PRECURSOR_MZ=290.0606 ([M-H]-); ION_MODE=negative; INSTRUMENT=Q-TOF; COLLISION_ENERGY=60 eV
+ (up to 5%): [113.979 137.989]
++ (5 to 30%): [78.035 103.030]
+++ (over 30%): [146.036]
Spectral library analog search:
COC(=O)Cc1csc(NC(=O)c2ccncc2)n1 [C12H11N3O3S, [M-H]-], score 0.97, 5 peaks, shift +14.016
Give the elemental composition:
C13H13N3O3S
Ion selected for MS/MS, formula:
C13H12N3O3S-
Any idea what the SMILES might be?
CCOC(=O)Cc1csc(NC(=O)c2ccncc2)n1
